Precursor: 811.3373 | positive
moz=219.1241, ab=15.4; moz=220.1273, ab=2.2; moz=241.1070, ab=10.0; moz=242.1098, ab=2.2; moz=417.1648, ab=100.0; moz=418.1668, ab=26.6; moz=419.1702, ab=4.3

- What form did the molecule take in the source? [2M+Na]+
- Proposed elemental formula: C20H22N6O3
- Which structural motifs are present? amide; methoxy; tertiary amine; benzene ring; piperazine
- Predicted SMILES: COc1ccc(-c2noc(CN3CCN(C(=O)c4cnc(C)cn4)CC3)n2)cc1
- Give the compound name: 2-(4-{[3-(4-methoxyphenyl)-1,2,4-oxadiazol-5-yl]methyl}piperazine-1-carbonyl)-5-methylpyrazine
- Instrument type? Bruker timsTOF Pro 2
- Energy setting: stepped 20/40/60 eV
- Collision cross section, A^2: 262.8
